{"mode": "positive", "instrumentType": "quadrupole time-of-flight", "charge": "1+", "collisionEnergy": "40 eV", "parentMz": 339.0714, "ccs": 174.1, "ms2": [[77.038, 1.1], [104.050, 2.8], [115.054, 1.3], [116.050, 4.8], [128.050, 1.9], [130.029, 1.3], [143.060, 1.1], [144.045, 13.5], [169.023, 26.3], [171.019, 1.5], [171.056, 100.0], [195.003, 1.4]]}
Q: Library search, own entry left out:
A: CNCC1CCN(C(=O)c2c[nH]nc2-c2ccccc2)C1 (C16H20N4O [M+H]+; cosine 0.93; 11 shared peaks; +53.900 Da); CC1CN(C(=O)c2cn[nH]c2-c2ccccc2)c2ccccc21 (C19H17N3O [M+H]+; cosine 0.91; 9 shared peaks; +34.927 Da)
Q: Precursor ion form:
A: [M+H]+
Q: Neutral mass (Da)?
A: 338.0638
Q: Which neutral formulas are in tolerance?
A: C17H11FN4OS (+1.1 ppm), C14H18ClF2O3P (-2.6 ppm), C9H15F4N2O5P (-4.0 ppm), C18H12FN2O2P (+6.2 ppm), C14H21ClFO2PS (-9.2 ppm); 109 CHNOPSFCl formulas within 10 ppm
Q: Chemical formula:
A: C17H11FN4OS
Q: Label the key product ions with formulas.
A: 171.056 C10H7N2O+; 169.023 C7H6FN2S+
Q: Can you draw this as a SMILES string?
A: O=C(Nc1nc2ccc(F)cc2s1)c1c[nH]nc1-c1ccccc1
